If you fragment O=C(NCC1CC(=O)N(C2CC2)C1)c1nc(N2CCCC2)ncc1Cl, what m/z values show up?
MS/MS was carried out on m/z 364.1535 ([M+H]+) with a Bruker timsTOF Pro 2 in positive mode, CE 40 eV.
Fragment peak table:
mz,intensity,formula
128.002,41,C4H3ClN3+
138.092,32,C8H12NO+
140.002,144,C5H3ClN3+
180.033,26,C8H7ClN3+
182.049,999,C8H9ClN3+
184.065,31,C8H11ClN3+
223.076,35,
261.091,33,C13H14ClN4+
263.107,30,C13H16ClN4+
271.119,23,C14H15N4O2+
310.167,22,C17H20N5O+
317.116,23,C16H18ClN4O+
318.124,26,C16H19ClN4O+
346.145,104,C17H21ClN5O+
Collision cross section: 179.9
